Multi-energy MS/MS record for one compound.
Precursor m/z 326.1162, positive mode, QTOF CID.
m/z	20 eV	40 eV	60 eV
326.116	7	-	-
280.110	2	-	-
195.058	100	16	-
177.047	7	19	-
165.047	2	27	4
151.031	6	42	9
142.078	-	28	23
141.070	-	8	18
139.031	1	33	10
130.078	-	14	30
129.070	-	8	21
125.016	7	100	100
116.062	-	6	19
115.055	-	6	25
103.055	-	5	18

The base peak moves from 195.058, C11H12ClO+, at the lowest energy to 125.016, C7H6Cl+, at the highest.
adduct	[M+H]+
formula	C16H20ClNO4
smiles	CCC(NC(=O)C1(c2ccccc2Cl)CCOCC1)C(=O)O
